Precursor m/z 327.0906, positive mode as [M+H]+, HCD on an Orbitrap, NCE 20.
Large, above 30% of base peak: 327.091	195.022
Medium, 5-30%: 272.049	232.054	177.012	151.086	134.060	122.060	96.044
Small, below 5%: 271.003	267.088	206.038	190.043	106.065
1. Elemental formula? C16H14N4O2S
2. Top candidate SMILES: O=C(c1cc(-c2cccs2)[nH]n1)N1CC(Oc2cccnc2)C1
